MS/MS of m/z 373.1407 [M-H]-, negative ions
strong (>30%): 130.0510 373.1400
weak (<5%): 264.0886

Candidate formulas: C19H22N2O6 (+0.5 ppm), C14H31ClN2O3S2 (+4.0 ppm), C13H27ClN2O8 (+6.4 ppm), C15H18N8O4 (+7.7 ppm); 103 CHNOPSFCl formulas within 10 ppm. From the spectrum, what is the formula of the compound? C19H22N2O6. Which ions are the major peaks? 264.0886 C13H14NO5-; 130.0510 C5H8NO3-. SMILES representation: Cc1noc(C)c1COc1ccc(CC(=O)N2CCOC(C(=O)O)C2)cc1. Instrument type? Bruker timsTOF Pro 2. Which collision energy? 20 eV. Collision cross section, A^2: 196.9.
